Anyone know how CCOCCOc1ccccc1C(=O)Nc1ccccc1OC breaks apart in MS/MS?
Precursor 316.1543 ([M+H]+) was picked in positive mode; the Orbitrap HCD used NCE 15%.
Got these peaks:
(316.1539 19);(211.0965 15);(193.0859 42);(165.0546 5)
(149.0596 100);(119.0491 9);(75.0440 10);(47.0127 6)
